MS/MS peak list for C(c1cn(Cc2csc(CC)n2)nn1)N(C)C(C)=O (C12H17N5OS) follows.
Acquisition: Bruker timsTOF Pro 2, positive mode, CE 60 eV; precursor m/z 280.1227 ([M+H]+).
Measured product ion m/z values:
dominant (above 30% of base peak): 70.9962 126.0378 [C6H8NS+]
intermediate (5-30%): 124.0220 [C6H6NS+] 136.0225 137.0301 163.0333
minor (below 5%): 97.0113 [C5H5S+] 111.0142 [C5H5NS+]
